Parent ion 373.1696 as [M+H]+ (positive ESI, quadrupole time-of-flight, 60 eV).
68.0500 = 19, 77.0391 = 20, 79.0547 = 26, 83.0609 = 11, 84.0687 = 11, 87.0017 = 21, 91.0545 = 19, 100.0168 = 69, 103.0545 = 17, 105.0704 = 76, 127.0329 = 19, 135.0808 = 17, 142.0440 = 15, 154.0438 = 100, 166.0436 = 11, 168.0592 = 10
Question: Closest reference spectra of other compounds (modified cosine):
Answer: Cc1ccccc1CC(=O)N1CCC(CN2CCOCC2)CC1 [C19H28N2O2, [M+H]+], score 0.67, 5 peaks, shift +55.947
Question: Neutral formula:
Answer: C19H24N4O2S
Question: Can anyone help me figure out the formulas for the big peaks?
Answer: 154.0438 C6H8N3S+; 105.0704 C8H9+; 87.0017 C2H3N2S+; 79.0547 C6H7+; 77.0391 C6H5+
Question: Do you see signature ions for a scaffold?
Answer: 77.0391 = phenyl
Question: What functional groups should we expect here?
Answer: amide; benzene ring; piperazine
Question: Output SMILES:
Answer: Cc1cc(C)cc(OCC(=O)N2CCN(c3nc(C4CC4)ns3)CC2)c1
